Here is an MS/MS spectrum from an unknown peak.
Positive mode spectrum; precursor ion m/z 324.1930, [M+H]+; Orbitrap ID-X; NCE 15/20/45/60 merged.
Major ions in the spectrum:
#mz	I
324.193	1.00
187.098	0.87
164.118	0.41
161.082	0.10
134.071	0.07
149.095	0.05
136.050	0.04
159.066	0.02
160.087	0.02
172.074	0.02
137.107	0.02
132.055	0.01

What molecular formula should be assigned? C17H21N7. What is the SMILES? CCc1c(C)ncnc1N1CCN(c2nccn3nccc23)CC1.
